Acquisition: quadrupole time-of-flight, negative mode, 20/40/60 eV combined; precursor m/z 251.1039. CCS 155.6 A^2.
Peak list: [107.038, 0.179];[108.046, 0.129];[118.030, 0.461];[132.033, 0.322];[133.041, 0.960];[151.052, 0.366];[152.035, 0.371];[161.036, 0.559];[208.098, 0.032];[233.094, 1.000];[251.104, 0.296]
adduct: [M-H]-
neutral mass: 252.1110
precursor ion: C12H15N2O4-
fragments: 233.094 C12H13N2O3-; 161.036 C8H5N2O2-; 151.052 C7H7N2O2-; 133.041 C7H5N2O-; 132.033 C7H4N2O-; 118.030 C7H4NO-; 108.046 C6H6NO-; 107.038 C6H5NO-
formula: C12H16N2O4
rdbe: 6
groups: amide, phenol, alcohol, benzene ring
smiles: CC(C)C(O)C(=O)Nc1ccc(O)cc1C(N)=O
